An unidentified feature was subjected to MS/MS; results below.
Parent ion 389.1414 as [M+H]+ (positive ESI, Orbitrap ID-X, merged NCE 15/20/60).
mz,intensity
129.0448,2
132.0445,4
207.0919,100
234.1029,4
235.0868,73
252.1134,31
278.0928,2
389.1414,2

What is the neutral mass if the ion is [M+H]+? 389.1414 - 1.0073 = 388.1341 Da.
64 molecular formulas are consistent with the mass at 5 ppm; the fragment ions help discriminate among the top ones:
C22H17FN4O2 +1.5 ppm, 100%
C19H18F2N4O3 -1.5 ppm, 100%
C12H15F3N10O2 +2.5 ppm, 100%
Coverage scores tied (C22H17FN4O2, C19H18F2N4O3); formula set to C22H17FN4O2 (+1.5 ppm, RDBE 16).
Main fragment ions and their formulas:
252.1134 C15H14N3O+, loss of C7H4FNO
235.0868 C15H11N2O+, loss of C7H7FN2O
234.1029 C15H12N3+, loss of C7H6FNO2
207.0919 C14H11N2+, loss of C8H7FN2O2
132.0445 C8H6NO+, loss of C14H12FN3O
Substructure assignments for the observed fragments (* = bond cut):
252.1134 *NC1N=C(c2ccccc2)c2ccccc2NC1=O
235.0868 *C1N=C(c2ccccc2)c2ccccc2NC1=O
Correct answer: c1cccc2c1C(c1ccccc1)=NC(NC(=O)Nc1ccccc1F)C(=O)N2 with formula C22H17FN4O2
